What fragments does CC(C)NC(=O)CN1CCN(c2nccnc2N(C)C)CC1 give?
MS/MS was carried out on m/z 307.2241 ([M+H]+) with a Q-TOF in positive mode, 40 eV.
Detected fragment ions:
s >30%:
122.072, 134.072, 165.114
m 5-30%:
98.085, 149.085, 150.091, 163.099, 177.114, 179.130, 189.114
Collision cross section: 180.3
